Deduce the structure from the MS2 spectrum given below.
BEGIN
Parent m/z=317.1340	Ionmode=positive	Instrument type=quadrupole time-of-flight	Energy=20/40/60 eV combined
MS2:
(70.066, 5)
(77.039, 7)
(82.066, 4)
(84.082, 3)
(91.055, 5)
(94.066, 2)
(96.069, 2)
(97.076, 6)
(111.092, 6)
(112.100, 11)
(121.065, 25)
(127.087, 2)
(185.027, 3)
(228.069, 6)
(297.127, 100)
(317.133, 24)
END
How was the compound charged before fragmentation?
[M+H]+
Which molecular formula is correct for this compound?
C14H21FN2O3S
Please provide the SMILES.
CCOc1cccc(S(=O)(=O)N2CCNCC(C)(F)C2)c1
